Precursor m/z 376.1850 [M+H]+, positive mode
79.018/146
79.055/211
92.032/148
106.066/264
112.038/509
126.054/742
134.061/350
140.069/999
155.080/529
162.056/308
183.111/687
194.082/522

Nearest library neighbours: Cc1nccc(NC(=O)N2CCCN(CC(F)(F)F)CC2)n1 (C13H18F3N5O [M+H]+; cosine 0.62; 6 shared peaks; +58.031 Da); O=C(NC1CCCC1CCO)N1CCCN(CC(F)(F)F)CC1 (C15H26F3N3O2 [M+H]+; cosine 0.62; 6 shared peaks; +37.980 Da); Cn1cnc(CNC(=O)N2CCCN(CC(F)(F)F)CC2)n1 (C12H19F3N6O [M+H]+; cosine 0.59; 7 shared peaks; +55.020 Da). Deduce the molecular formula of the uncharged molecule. C17H24F3N3O3. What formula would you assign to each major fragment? 194.082 C10H12NO3+, 183.111 C7H14F3N2+, 155.080 C5H10F3N2+, 140.069 C5H9F3N+, 126.054 C4H7F3N+. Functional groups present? ester, amide, methoxy, tertiary amine, trifluoromethyl. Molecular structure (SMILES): CCc1[nH]c(C(=O)N2CCCN(CC(F)(F)F)CC2)c(C)c1C(=O)OC. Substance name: methyl 2-ethyl-4-methyl-5-[4-(2,2,2-trifluoroethyl)-1,4-diazepane-1-carbonyl]-1H-pyrrole-3-carboxylate. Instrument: Bruker timsTOF Pro 2. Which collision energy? 60 eV. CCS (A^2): 185.6.
